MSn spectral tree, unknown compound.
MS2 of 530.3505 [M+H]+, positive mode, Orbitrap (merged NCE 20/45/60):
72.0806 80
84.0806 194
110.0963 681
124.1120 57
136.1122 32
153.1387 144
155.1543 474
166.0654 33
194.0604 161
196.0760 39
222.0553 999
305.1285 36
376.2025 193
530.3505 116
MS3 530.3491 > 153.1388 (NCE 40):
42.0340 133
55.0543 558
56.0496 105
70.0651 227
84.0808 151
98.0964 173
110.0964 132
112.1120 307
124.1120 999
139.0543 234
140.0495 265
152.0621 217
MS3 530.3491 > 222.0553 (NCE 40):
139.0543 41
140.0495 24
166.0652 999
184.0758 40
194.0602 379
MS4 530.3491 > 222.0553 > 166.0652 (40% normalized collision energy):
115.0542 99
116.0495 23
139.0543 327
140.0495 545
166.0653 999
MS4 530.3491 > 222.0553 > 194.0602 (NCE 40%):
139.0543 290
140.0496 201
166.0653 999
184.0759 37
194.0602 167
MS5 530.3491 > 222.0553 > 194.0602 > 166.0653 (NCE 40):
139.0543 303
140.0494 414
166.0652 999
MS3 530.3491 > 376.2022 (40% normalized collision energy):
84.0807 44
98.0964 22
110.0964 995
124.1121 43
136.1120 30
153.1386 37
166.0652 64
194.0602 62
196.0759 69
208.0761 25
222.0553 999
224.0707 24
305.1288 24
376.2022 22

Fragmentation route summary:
C32H44N5O2+ -(C23H27N3O2)-> C9H17N2+
C32H44N5O2+ -(C18H36N4)-> C14H8NO2+ -(C2O2)-> C12H8N+
C32H44N5O2+ -(C18H36N4)-> C14H8NO2+ -(CO)-> C13H8NO+ -(CO)-> C12H8N+
C32H44N5O2+ -(C9H18N2)-> C23H26N3O2+
Molecular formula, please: C32H43N5O2. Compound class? Benzenoids > Benzene and substituted derivatives > Benzoyl derivatives. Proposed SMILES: O=C(c1ccc(C(=O)N2CCC(N3CCCC3)CC2)c(Nc2ccccc2)c1)N1CCC(N2CCCC2)CC1.
